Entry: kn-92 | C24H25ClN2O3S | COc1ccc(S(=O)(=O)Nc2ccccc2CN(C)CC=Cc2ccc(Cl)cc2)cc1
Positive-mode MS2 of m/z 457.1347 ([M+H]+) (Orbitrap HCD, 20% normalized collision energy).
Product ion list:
151.0308 999 C9H8Cl+
457.1346 103 C24H26ClN2O3S+
212.1071 101
305.0959 28
276.0693 25 C14H14NO3S+
